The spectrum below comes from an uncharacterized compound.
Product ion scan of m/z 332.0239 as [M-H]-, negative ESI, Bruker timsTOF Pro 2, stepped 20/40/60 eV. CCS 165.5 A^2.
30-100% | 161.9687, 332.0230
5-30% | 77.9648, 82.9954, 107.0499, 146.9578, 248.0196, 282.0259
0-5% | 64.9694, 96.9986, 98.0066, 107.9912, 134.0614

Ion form [M-H]-; neutral M computed as 332.0239 + 1.0073 = 333.0312.
Taking C13H13F2NO3S2 from the 89 candidates at 10 ppm (+2.1 ppm error, RDBE 7).
Can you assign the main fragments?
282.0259 C12H12NO3S2-, loss of CF2
248.0196 C9H8F2NO3S-, loss of C4H4S
161.9687 C4H4NO2S2-, loss of C9H8F2O
146.9578 C4H3O2S2-, loss of C9H9F2NO
107.0499 C7H7O-, loss of C6H5F2NO2S2
77.9648 NO2S-, loss of C13H12F2OS
The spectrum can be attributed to N-{[2-(difluoromethoxy)-5-methylphenyl]methyl}thiophene-3-sulfonamide, C13H13F2NO3S2, Cc1ccc(OC(F)F)c(CNS(=O)(=O)c2ccsc2)c1.
